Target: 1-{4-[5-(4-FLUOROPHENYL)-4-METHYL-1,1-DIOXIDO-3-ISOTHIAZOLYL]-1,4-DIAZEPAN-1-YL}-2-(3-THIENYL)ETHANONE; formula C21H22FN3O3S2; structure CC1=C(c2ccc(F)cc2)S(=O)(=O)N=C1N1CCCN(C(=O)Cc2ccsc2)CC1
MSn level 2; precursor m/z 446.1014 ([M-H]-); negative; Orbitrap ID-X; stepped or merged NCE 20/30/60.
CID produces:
moz=126.9857 intensity=22
moz=146.0406 intensity=22
moz=256.0587 intensity=20
moz=258.1401 intensity=100
moz=322.1019 intensity=71
moz=382.1378 intensity=45
